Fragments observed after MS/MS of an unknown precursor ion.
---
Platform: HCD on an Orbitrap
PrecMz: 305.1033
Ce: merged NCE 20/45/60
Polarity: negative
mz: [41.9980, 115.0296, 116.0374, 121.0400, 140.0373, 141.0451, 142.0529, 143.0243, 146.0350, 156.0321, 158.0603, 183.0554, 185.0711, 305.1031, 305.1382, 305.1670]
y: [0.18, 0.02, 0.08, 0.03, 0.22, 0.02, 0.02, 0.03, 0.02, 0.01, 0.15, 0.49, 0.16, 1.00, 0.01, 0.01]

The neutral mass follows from [M-H]- as 305.1033 + 1.0073 = 306.1106 Da.
Candidates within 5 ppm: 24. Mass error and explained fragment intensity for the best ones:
C10H11FN10O +1.4 ppm, 100%
C17H14N4O2 -3.6 ppm, 100%
C8H16FN8O2P -4.0 ppm, 98%
C10H19N4O5P +4.1 ppm, 67%
C9H16ClFN8O -4.5 ppm, 94%
Candidate C17H14N4O2 preferred (-3.6 ppm, RDBE 13); candidates such as C10H11FN10O achieve the same coverage only with more heteroatom kinds.
Candidate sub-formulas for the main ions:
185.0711 C11H9N2O-, loss of C6H4N2O
183.0554 C11H7N2O-, loss of C6H6N2O
158.0603 C10H8NO-, loss of C7H5N3O
140.0373 C9H4N2-, loss of C8H9N2O2
121.0400 C6H5N2O-, loss of C11H8N2O
41.9980 CNO-, loss of C16H13N3O; cyanate
Bond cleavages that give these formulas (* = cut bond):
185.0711 *N=Cc1c[nH]c2ccc(C(C)=O)cc12
183.0554 *N=Cc1c[nH]c2ccc(C(C)=O)cc12
158.0603 *c1c[nH]c2ccc(C(C)=O)cc12
140.0373 *N=Cc1c[nH]c2ccc(*)cc12
What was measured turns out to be CC(=O)c1ccc2[nH]cc(C=NNC(=O)c3ccncc3)c2c1, i.e. C17H14N4O2.
